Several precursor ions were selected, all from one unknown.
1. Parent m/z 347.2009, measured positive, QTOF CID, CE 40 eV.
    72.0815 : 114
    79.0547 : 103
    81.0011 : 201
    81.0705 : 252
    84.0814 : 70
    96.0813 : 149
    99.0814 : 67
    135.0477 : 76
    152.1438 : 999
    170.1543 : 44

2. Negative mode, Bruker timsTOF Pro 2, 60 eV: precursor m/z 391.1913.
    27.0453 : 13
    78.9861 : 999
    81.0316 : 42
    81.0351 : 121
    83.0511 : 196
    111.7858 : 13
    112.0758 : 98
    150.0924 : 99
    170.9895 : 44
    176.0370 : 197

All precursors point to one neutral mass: 346.1936 from 347.2009 as [M+H]+; 346.1931 from 391.1913 as [M+HCOO]-.
Elemental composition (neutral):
C16H30N2O4S
What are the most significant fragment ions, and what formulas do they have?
from the [M+H]+ precursor, 152.1438 C10H18N+; 96.0813 C6H10N+; 81.0705 C6H9+; 81.0011 CH5O2S+; 72.0815 C4H10N+
Can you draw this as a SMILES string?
CC(CCS(C)(=O)=O)NC(=O)N1CC(C)(C)OC2(CCCC2)C1
